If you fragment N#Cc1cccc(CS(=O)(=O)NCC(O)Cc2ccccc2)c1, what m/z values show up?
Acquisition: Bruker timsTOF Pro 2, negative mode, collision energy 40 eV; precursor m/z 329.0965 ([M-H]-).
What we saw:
M/Z, rel_int
116.051, 1.000
180.012, 0.076
237.032, 0.053
195.023, 0.027
